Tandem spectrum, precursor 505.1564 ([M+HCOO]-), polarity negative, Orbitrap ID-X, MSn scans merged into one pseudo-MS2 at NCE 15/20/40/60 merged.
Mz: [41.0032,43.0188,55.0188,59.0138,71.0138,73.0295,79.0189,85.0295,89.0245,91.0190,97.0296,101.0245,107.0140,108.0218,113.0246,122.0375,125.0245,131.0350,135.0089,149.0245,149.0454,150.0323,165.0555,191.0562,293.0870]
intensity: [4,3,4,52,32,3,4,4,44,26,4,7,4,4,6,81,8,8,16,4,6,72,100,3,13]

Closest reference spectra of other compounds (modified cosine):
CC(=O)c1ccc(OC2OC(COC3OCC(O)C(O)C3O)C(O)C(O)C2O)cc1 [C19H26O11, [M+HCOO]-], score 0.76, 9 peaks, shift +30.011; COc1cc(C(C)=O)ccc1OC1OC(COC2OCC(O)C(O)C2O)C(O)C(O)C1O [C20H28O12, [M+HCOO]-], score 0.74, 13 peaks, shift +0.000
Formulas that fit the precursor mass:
C20H28O12 (+0.3 ppm), C10H25F5N10OS2 (+1.6 ppm), C19H31F3O5S2 (+3.7 ppm); 144 CHNOPSFCl formulas within 5 ppm
Formula:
C20H28O12
Write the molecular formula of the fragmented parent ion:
C21H29O14-
Peak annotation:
165.0555 C9H9O3-, 150.0323 C8H6O3-, 122.0375 C7H6O2-
Motif-indicating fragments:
113.0246 = hexuronic-acid or hexose ring fragment; 59.0138 = acetate or sugar cross-ring ion
How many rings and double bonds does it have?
7
Give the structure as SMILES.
COc1ccc(C(C)=O)c(OC2OC(COC3OCC(O)C(O)C3O)C(O)C(O)C2O)c1
Which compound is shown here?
Paeonolide
